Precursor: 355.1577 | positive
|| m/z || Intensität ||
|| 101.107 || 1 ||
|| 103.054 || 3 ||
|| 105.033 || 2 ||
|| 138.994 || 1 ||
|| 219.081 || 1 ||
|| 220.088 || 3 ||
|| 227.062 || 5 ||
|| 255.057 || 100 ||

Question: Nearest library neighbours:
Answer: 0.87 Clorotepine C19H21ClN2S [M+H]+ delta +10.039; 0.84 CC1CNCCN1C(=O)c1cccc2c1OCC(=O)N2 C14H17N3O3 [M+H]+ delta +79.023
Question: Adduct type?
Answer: [M+H]+
Question: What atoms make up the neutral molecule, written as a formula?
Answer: C21H23ClN2O
Question: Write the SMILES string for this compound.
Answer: c1ccccc1C1=C(N2CCN(C)CC2)c2ccc(Cl)cc2OCC1
Question: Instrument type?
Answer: Orbitrap ID-X
Question: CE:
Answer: 20% (normalized)
